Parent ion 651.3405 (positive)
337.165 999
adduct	[2M+Na]+
formula	C17H22N4O2
instrument	Bruker timsTOF Pro 2
collision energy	40 eV
ccs	278.3
